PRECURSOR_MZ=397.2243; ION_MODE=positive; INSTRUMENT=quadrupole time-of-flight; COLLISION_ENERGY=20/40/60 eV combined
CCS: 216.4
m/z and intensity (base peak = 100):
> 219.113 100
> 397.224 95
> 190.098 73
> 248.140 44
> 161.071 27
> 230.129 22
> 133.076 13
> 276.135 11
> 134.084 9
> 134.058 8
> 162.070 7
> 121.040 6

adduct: [M+H]+
neutral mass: 396.2161
precursor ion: C22H29N4O3+
fragments: 248.140 C13H18N3O2+, 230.129 C13H16N3O+, 219.113 C12H15N2O2+, 190.098 C10H12N3O+, 161.071 C9H9N2O+
formula: C22H28N4O3
rdbe: 11
groups: amide, aniline nitrogen, benzene ring, pyridine, morpholine
smiles: CCc1ccccc1NC(=O)CNC(=O)c1ccc(N2CC(C)OC(C)C2)nc1
name: 2-{[6-(2,6-dimethylmorpholin-4-yl)pyridin-3-yl]formamido}-N-(2-ethylphenyl)acetamide
